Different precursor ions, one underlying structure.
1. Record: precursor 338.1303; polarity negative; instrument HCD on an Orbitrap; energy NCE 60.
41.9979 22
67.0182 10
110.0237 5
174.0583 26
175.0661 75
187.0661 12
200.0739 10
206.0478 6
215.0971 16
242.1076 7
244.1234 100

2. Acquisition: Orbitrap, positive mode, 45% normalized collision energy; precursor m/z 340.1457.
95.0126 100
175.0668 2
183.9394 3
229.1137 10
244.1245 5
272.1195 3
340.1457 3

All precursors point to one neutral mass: 339.1376 from 338.1303 as [M-H]-; 339.1384 from 340.1457 as [M+H]+.
formula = C19H18FN3O2
fragments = from the [M-H]- precursor, 244.1234 C14H15FN3-; 215.0971 C13H12FN2-; 175.0661 C10H8FN2-; 174.0583 C10H7FN2-; 41.9979 CNO-
name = 3-[3-(4-FLUOROPHENYL)-1H-PYRAZOL-5-YL]-1-(FURAN-3-CARBONYL)PIPERIDINE
smiles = O=C(c1ccoc1)N1CCCC(c2cc(-c3ccc(F)cc3)n[nH]2)C1
